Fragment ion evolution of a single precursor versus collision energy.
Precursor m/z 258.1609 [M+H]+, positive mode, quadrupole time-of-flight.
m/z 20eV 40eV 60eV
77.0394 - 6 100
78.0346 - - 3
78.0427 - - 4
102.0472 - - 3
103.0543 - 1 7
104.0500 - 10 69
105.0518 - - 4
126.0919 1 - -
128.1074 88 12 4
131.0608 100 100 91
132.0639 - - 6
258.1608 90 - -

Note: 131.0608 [C8H7N2+] is the top peak at low CE, replaced by 77.0394 [C6H5+] once the energy is high.
{"fragments": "131.0608 C8H7N2+, 128.1074 C7H14NO+, 77.0394 C6H5+", "formula": "C15H19N3O", "smiles": "c1ccc2c(CN3CCCC4COCC43)n[nH]c2c1"}
